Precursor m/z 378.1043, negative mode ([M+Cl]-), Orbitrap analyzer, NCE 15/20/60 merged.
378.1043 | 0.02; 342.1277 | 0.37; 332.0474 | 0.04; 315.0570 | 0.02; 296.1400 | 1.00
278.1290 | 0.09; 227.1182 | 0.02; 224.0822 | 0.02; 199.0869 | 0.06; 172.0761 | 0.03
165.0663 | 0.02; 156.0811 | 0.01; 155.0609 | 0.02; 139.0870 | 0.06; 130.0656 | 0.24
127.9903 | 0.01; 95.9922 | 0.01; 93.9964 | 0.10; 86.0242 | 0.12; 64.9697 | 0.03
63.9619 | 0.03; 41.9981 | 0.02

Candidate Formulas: C10H17N9O5 (-1.1 ppm), C18H21N3O2S (-1.6 ppm), C10H23ClFN7OS (-2.4 ppm), C12H27Cl2N5S (-4.4 ppm); 30 CHNOPSFCl formulas within 5 ppm
Formula: C18H21N3O2S
Smiles: Cc1cccc2cc(C(=O)N3CSCC3C(=O)NCC3CC3)[nH]c12
